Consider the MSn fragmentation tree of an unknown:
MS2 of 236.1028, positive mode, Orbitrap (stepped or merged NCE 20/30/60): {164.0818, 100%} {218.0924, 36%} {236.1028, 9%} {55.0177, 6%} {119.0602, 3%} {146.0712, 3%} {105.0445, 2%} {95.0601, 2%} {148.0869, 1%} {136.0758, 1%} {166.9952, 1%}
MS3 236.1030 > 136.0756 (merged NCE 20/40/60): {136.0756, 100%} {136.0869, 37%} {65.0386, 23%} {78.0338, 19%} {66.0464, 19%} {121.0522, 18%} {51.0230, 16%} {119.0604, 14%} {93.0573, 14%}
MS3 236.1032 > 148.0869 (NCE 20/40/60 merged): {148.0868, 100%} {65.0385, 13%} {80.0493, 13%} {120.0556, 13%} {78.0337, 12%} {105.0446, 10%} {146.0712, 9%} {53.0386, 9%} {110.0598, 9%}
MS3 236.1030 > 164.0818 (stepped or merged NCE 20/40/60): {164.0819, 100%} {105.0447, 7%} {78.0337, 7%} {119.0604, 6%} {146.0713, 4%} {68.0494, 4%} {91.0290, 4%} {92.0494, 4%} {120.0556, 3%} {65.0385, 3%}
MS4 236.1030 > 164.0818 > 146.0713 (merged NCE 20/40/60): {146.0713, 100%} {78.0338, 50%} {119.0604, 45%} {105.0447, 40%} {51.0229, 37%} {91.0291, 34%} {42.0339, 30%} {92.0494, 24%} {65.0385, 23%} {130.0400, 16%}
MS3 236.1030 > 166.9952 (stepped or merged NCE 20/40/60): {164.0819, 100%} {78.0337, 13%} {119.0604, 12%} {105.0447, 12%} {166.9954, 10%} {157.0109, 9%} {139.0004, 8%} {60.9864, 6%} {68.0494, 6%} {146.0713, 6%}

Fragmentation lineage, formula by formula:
C11H14N3O3+ -(C3H4O3)-> C8H10N3+
C11H14N3O3+ -(C3H4O2)-> C8H10N3O+ -(H2O)-> C8H8N3+
1. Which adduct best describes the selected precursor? [M+H]+
2. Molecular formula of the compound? C11H13N3O3
3. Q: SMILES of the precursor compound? Cc1cc(=O)n(CCC(=O)O)c2nn(C)cc12
